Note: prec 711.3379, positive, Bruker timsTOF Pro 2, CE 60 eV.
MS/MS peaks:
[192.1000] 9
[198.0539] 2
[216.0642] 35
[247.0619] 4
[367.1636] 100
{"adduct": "[2M+Na]+", "formula": "C19H24N2O4", "fragments": "367.1636 C19H24N2NaO4+, 216.0642 C10H11NNaO3+, 192.1000 C9H15NNaO2+", "name": "1-{2-[(2-methylphenyl)formamido]acetyl}-octahydro-1H-indole-2-carboxylic acid", "smiles": "Cc1ccccc1C(=O)NCC(=O)N1C(C(=O)O)CC2CCCCC21"}
